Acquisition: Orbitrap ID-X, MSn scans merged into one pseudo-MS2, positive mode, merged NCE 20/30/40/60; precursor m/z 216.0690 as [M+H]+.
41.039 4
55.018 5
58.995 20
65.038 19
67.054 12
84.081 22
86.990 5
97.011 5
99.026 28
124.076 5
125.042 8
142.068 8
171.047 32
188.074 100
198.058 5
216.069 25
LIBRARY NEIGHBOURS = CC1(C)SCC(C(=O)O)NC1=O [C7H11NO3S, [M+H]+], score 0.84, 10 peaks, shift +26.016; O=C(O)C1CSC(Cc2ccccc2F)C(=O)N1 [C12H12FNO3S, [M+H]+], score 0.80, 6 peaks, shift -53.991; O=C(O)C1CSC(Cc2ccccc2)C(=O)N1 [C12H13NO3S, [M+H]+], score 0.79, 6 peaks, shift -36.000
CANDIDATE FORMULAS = C9H13NO3S (+0.5 ppm), C7H7F2N5O (-0.7 ppm), C7H15F2NS2 (+1.5 ppm), C6H14FNO4S (-4.8 ppm); 6 CHNOPSFCl formulas within 5 ppm
FORMULA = C9H13NO3S
SMILES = C(=O)(O)C1CSC2(CCCC2)C(=O)N1
NAME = (8S)-10-OXO-6-THIA-9-AZASPIRO[4.5]DECANE-8-CARBOXYLIC ACID
